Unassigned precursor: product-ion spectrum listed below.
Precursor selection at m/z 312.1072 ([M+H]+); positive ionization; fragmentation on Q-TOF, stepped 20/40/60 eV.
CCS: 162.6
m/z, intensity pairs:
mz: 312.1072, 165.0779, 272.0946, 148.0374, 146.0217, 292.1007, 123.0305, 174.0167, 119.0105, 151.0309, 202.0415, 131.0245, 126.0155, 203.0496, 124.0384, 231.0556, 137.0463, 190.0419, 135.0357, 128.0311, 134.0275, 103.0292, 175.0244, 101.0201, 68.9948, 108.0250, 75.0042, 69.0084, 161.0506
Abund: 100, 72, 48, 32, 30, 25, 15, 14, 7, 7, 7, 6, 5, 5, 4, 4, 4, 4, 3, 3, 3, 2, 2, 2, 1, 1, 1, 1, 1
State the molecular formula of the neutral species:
C13H12F3N5O
Proposed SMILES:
O=C(Nc1nnc2n1CCCC2)c1ccncc1C(F)(F)F
